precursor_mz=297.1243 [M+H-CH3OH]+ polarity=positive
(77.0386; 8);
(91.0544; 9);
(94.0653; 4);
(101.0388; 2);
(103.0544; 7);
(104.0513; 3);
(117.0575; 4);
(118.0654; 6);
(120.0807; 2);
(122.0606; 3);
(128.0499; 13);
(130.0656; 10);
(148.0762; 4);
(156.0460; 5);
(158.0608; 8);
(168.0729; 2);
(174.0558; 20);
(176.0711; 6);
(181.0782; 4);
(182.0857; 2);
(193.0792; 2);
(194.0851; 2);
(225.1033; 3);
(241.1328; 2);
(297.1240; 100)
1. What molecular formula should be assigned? C18H20N2O4
2. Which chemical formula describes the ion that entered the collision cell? C17H17N2O3+
3. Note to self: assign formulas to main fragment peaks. 174.0558 C10H8NO2+; 130.0656 C9H8N+; 128.0499 C9H6N+; 91.0544 C7H7+; 77.0386 C6H5+
4. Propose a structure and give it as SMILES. CCc1cccc(C(=O)OC)c1NC(=O)c1noc2c1CCCC2
5. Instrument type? Bruker timsTOF Pro 2
6. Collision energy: stepped 20/40/60 eV
7. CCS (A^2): 166.9
